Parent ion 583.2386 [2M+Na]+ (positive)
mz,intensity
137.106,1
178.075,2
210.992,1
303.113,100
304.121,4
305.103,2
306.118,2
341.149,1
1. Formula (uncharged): C14H20N2O2S
2. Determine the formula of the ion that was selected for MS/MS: C28H40N4NaO4S2+
3. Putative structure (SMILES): C=CCOC(C)C(=O)N1CCCCC1c1nccs1
4. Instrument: Bruker timsTOF Pro 2
5. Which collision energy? 60 eV
6. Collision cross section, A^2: 234.9
